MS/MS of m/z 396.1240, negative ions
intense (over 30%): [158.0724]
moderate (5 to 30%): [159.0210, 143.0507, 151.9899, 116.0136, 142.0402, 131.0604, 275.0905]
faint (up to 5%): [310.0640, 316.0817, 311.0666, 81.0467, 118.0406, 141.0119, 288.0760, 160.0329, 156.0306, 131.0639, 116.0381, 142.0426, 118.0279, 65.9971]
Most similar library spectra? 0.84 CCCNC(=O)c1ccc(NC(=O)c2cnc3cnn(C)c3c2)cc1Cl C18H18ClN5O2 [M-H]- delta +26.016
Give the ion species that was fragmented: [M-H]-
Candidate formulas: C14H24FN3O7S (-1.6 ppm), C20H20ClN5O2 (+1.8 ppm), C13H23N3O11 (-5.0 ppm); 136 CHNOPSFCl formulas within 10 ppm
What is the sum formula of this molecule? C20H20ClN5O2
What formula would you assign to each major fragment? 158.0724 C9H8N3-, 151.9899 C7H3ClNO-, 143.0507 C10H7O-, 142.0402 C8H4N3-, 116.0136 C7H2NO-
What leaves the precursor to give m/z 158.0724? C11H11ClN2O2
double_bond_equivalents: 13
Proposed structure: CCCNC(=O)c1ccc(NC(=O)c2cncc(-c3cnn(C)c3)c2)cc1Cl
Proposed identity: N-[3-chloro-4-(propylcarbamoyl)phenyl]-5-(1-methyl-1H-pyrazol-4-yl)pyridine-3-carboxamide
Which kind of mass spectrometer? Bruker timsTOF Pro 2
CE: 60 eV
Collision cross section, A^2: 209.1
